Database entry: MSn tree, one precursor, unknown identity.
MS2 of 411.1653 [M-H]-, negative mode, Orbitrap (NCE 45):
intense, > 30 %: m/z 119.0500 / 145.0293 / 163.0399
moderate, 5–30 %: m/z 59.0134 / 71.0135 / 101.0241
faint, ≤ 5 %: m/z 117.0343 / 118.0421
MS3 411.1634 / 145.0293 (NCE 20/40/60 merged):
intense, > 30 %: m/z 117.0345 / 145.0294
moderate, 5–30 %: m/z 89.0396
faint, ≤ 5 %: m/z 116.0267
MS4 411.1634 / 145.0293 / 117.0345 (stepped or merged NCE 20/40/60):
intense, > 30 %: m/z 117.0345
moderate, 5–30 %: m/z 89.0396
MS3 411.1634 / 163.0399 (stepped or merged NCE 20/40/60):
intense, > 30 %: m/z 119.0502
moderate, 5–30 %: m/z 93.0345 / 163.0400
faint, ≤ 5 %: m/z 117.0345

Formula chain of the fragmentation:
C20H27O9-, minus C11H22O7 gives C9H5O2-, minus CO gives C8H5O-
C20H27O9-, minus C11H20O6 gives C9H7O3-
Q: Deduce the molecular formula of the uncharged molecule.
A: C20H28O9
Q: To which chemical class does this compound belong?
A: Fatty Acyls / Fatty acyl glycosides
Q: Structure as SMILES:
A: CC(CC(C)OC1OC(CO)C(O)C(O)C1O)OC(=O)C=Cc1ccc(O)cc1
